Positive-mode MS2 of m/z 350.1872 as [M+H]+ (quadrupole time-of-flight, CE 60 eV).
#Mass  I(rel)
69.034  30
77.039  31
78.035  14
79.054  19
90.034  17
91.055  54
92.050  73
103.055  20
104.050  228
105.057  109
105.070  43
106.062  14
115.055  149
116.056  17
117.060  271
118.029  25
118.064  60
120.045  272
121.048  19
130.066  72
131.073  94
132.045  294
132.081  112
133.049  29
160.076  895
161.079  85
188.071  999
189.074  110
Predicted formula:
C21H23N3O2
Deduced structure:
O=C(c1ccc(N2CCCC2=O)cc1)N1CCC(c2ccccn2)CC1
